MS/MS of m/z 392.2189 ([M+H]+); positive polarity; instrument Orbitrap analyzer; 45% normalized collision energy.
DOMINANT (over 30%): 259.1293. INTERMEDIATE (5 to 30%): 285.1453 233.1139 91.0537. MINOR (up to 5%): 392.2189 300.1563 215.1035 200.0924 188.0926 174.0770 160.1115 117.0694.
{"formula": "C21H25N7O", "smiles": "c1ccc(CN2CCN(c3nc(N4CCOCC4)c4nccnc4n3)CC2)cc1", "name": "2-(4-benzylpiperazin-1-yl)-4-(morpholin-4-yl)pteridine"}
